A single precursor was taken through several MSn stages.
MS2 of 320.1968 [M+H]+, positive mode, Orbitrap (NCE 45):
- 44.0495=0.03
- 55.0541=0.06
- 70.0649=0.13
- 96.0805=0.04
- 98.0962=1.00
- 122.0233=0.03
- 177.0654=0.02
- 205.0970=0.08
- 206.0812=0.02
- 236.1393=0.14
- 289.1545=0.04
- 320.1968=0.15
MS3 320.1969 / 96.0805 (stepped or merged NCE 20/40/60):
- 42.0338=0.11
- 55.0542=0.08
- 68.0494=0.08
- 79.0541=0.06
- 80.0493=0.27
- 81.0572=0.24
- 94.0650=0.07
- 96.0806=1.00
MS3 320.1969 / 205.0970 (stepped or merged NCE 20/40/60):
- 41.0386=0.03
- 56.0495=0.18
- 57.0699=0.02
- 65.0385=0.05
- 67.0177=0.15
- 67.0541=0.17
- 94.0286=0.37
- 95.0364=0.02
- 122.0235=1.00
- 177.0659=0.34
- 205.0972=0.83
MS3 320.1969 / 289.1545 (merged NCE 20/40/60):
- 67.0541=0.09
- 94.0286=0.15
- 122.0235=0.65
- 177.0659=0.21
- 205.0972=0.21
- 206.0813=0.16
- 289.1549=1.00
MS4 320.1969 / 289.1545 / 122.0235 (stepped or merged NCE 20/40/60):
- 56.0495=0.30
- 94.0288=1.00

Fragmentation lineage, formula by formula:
C17H26N3O3+, minus C11H16N2O3 gives C6H10N+
C17H26N3O3+, minus C6H13NO gives C11H13N2O2+
C17H26N3O3+, minus CH5N gives C16H21N2O3+, minus C10H17NO gives C6H4NO2+
Question: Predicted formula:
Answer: C17H25N3O3
Question: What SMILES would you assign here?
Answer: CN1CCC(NC(=O)c2ccnc(OC3CCOCC3)c2)CC1
